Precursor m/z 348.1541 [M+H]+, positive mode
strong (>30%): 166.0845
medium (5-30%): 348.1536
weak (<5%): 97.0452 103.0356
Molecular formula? C15H20F3N3O3
Fragment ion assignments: 166.0845 C7H11F3N+
Loss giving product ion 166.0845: C8H10N2O3
Total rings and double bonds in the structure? 6
Name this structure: methyl 5-methyl-3-{2-[4-(trifluoromethyl)piperidin-1-yl]acetamido}-1H-pyrrole-2-carboxylate
Enter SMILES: COC(=O)c1[nH]c(C)cc1NC(=O)CN1CCC(C(F)(F)F)CC1
Instrument: Bruker timsTOF Pro 2
CE: 20/40/60 eV combined
Collision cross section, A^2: 183.8
